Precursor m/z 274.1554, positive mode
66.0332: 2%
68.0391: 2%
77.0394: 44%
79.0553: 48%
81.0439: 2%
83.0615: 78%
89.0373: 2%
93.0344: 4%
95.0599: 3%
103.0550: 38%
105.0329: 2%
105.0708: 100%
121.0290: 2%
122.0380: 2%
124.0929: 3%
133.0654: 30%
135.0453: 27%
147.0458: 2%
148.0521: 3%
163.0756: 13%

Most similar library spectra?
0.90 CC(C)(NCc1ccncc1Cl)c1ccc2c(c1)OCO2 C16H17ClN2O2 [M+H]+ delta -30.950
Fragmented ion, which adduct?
[M+H]+
What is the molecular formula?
C15H19N3O2
Formula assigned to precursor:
C15H20N3O2+
What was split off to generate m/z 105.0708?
C7H11N3O2
Hallmark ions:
77.0394 = phenyl
2D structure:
Cn1nccc1CNC(C)(C)c1ccc2c(c1)OCO2
Chemical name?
[2-(1,3-dioxaindan-5-yl)propan-2-yl][(1-methyl-1H-pyrazol-5-yl)methyl]amine
Instrument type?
Bruker timsTOF Pro 2
Energy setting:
60 eV
CCS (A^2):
160.3
